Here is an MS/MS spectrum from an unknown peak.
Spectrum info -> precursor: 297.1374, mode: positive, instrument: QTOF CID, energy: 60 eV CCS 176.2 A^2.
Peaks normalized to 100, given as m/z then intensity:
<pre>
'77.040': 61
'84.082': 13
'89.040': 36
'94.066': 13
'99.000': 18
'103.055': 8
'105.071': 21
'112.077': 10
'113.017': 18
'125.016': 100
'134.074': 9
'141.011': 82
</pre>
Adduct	[M+H]+
Formula	C15H21ClN2O2
Smiles	CCOc1cc(Cl)ccc1CNC(=O)C1CCNCC1
